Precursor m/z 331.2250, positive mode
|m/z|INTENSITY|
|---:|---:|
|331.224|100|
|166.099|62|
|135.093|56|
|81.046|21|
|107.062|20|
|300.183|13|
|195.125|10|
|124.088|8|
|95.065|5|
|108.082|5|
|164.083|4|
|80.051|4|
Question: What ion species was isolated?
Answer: [M+H]+
Question: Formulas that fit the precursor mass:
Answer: C14H27FN6O2 (-0.7 ppm), C9H28ClFN10 (+1.9 ppm), C19H29F3O (+2.0 ppm), C17H26N6O (+2.8 ppm), C16H31ClN4O (-2.8 ppm); 17 CHNOPSFCl formulas within 10 ppm
Question: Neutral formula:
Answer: C17H26N6O
Question: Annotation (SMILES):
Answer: C(C1CC1)n1nccc1CN(C)CC1OCCC1c1nc(C)n[nH]1
Question: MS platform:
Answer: Bruker timsTOF Pro 2
Question: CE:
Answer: 20/40/60 eV combined
Question: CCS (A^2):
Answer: 175.1
